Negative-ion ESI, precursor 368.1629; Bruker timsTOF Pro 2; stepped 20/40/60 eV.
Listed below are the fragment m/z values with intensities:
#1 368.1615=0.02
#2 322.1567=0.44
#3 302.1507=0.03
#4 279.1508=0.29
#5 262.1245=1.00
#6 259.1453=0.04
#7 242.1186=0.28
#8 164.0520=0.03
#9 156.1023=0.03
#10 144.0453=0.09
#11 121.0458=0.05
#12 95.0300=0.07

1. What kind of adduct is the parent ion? [M+HCOO]-
2. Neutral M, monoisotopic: 323.1645
3. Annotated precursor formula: C17H23FN3O5-
4. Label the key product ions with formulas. 322.1567 C16H21FN3O3-, 279.1508 C15H20FN2O2-, 262.1245 C15H17FNO2-, 242.1186 C15H16NO2-, 144.0453 C9H6NO-
5. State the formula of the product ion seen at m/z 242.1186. C15H16NO2-
6. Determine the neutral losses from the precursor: CH2O2 (formic acid from the adduct) to 322.1567
7. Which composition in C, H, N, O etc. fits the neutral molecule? C16H22FN3O3
8. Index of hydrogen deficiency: 7
9. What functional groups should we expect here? amide, urea, benzene ring, aryl fluoride
10. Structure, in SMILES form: CC(NC(=O)CC(NC(N)=O)c1ccccc1F)C1CCCO1
